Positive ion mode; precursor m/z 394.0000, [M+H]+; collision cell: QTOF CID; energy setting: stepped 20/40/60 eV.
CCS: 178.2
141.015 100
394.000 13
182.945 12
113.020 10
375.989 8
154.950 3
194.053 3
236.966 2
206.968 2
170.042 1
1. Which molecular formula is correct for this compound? C16H10BrF2N3O2
2. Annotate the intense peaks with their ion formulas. 375.989 C16H9BrF2N3O+, 194.053 C9H6F2N3+, 141.015 C7H3F2O+, 113.020 C6H3F2+
3. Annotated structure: O=C(NCc1noc(-c2cccc(Br)c2)n1)c1c(F)cccc1F
